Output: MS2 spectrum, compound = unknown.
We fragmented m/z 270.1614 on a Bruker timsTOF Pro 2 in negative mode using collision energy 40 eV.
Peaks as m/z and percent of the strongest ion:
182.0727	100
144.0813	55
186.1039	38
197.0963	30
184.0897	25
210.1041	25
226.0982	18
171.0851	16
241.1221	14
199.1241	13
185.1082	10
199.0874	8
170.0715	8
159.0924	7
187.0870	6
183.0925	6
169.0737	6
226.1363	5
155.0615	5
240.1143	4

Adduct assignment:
[M-H]-
Predicted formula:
C16H21N3O
Which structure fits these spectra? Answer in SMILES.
CC(C)c1ccc2ncnc(NC3(C(C)O)CC3)c2c1
